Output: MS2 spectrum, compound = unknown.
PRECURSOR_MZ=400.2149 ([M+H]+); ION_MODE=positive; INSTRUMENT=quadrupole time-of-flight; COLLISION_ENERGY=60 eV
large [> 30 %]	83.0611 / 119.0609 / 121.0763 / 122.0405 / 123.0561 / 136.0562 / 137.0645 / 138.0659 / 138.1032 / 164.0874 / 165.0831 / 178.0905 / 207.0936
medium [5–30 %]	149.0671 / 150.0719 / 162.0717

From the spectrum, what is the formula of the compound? C21H26FN5O2
Functional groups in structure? amide; lactam; aniline nitrogen; benzene ring; piperazine; imidazole; aryl fluoride
Any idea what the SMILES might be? C1CN(C(=O)C2CC(=O)N(CC)C2c2nccn2C)CCN1c1cccc(F)c1
